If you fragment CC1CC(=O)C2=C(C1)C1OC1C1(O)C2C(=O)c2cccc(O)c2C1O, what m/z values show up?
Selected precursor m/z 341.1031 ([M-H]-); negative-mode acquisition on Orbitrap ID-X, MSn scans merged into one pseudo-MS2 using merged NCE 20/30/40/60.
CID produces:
mass/charge:
341.101 323.090 295.096 294.088 279.101 278.093 277.086 262.062 261.054 253.050 191.071 175.076 175.040 149.024 145.029 93.034
int:
59 55 66 11 82 13 96 11 42 9 100 17 19 16 9 8
ion:
[C19H17O6-] [C19H15O5-] [C18H15O4-] [C18H14O4-] [C18H15O3-] [C18H14O3-] [C18H13O3-] [C17H10O3-] [C17H9O3-] [C15H9O4-] [C11H11O3-] [C11H11O2-] [C10H7O3-] [C8H5O3-] [C9H5O2-] [C6H5O-]
